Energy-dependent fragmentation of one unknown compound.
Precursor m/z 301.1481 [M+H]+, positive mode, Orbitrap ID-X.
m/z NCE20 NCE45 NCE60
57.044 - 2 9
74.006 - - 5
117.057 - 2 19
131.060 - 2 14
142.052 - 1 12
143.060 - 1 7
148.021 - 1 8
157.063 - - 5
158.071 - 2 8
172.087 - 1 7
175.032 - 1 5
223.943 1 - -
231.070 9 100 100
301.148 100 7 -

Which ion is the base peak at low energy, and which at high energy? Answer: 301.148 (C16H21N4S+) and 231.070 (C11H11N4S+), respectively.
Exercise: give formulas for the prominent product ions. 231.070 C11H11N4S+; 117.057 C8H7N+
Predicted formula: C16H20N4S
Deduced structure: CC(C)CCSc1nnc(-c2c[nH]c3ccccc23)n1C
